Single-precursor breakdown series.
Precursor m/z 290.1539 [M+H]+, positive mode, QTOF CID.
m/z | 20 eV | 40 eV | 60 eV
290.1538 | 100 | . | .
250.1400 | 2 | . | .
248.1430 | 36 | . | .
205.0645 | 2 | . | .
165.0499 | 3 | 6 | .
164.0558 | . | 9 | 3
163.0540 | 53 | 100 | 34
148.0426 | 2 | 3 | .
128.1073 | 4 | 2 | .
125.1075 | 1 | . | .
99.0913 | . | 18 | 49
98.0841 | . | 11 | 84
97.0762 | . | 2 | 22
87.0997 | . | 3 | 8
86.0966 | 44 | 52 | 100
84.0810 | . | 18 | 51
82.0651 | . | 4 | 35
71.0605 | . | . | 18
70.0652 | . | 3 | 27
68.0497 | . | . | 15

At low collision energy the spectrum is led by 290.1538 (C12H24N3O3S+); at high energy, 86.0966 (C5H12N+) takes over.
Q: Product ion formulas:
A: 248.1430 C10H22N3O2S+; 163.0540 C5H11N2O2S+; 99.0913 C5H11N2+; 98.0841 C5H10N2+; 97.0762 C5H9N2+; 86.0966 C5H12N+; 84.0810 C5H10N+; 82.0651 C5H8N+
Q: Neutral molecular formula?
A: C12H23N3O3S
Q: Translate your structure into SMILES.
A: CC(=O)N1CCCN(S(=O)(=O)N2CCCCC2)CC1
